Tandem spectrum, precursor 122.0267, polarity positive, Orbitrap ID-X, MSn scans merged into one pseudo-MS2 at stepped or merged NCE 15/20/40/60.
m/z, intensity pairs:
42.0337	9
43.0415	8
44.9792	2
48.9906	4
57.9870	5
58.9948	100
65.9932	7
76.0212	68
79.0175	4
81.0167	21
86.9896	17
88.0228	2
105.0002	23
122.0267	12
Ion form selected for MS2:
[M+H]+
Predicted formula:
C3H7NO2S
The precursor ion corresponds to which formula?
C3H8NO2S+
State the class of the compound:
Carboxylic acids and derivatives / Amino acids, peptides, and analogues
What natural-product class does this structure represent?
Amino acids and Peptides > Small peptides > Aminoacids
Enter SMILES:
NC(CS)C(=O)O
What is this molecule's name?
L-cysteine
